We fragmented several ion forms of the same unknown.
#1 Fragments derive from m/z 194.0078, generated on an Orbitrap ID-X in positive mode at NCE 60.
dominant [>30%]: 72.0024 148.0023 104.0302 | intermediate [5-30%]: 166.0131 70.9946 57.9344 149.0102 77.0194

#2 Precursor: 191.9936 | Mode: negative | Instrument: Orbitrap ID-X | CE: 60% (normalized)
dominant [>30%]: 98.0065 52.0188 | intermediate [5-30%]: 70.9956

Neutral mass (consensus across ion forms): 193.0005 from 194.0078 as [M+H]+, 193.0009 from 191.9936 as [M-H]-
1. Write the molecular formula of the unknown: C6H5F2NO2S
2. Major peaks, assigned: from the [M+H]+ precursor, 166.0131 C5H6F2NOS+; 149.0102 C5H5F2NS+; 148.0023 C5H4F2NS+
3. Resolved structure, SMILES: c1sc(C(F)(F)C(=O)O)nc1C
